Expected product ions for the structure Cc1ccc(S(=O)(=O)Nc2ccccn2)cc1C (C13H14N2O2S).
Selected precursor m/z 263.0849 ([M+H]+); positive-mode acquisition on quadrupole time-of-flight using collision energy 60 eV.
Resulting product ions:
(77.039 100) (C6H5+)|(181.077 73)|(103.055 50) (C8H7+)|(79.055 48)|(105.070 32) (C8H9+)|(94.053 26) (C5H6N2+)|(195.093 11)
CCS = 159.7
